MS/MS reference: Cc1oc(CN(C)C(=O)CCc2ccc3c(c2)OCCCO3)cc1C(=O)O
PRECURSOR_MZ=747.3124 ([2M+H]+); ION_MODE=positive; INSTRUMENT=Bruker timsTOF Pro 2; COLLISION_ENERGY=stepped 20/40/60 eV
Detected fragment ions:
mz,intensity
121.029,2
139.040,26
152.072,5
163.076,5
205.087,15
236.129,14
248.130,10
356.149,4
374.162,100
